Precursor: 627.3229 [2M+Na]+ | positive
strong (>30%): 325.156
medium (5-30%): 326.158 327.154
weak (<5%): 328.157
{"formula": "C14H26N2O3S", "instrument": "Bruker timsTOF Pro 2", "collision_energy": "40 eV", "ccs": "242.9"}
